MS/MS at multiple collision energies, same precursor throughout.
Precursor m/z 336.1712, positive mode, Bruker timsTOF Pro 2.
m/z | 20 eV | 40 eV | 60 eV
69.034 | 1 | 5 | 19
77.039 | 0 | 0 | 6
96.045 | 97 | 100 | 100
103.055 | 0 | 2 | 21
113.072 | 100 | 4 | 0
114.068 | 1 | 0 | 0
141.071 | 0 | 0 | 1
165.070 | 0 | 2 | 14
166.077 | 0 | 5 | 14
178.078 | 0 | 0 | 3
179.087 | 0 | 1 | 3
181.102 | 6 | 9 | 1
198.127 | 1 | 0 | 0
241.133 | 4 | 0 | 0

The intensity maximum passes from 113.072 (C5H9N2O+) at low energy to 96.045 (C5H6NO+) at high energy.
Which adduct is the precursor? [M+H]+
Peak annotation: 166.077 C13H10+, 165.070 C13H9+, 113.072 C5H9N2O+, 103.055 C8H7+, 96.045 C5H6NO+
Which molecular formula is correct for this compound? C20H21N3O2
Predicted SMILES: Cc1ocnc1CNC(=O)NCC(c1ccccc1)c1ccccc1
